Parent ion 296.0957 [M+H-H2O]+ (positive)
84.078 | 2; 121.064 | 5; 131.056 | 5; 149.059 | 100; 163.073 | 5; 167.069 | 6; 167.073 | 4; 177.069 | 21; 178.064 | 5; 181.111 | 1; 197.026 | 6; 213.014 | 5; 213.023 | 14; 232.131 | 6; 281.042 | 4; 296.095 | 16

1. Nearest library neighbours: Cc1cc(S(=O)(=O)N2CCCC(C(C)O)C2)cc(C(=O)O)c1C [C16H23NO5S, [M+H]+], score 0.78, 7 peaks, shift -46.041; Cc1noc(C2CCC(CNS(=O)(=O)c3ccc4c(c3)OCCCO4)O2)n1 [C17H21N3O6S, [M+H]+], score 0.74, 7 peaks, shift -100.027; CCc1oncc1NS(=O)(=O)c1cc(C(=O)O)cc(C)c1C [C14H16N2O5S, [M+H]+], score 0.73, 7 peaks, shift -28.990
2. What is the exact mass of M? 313.0984
3. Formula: C14H19NO5S
4. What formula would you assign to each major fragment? 197.026 C9H9O3S+, 149.059 C9H9O2+, 121.064 C8H9O+
5. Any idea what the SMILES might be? C1N(S(=O)(=O)c2cc(C(=O)O)c(C)cc2C)CC1(O)CC
6. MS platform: Bruker timsTOF Pro 2
7. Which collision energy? 20 eV
8. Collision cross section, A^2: 166.1
